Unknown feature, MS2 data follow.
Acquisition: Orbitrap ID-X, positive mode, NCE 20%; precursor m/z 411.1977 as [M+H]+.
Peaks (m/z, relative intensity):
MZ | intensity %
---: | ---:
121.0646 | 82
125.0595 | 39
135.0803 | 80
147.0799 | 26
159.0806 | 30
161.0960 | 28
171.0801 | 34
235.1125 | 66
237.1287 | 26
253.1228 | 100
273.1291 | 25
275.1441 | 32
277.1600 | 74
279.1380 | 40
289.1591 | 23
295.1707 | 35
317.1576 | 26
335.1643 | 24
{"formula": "C22H28F2O5", "smiles": "CC1CC2C3CC(F)C4=CC(=O)C=CC4(C)C3(F)C(O)CC2(C)C1(O)C(=O)CO"}
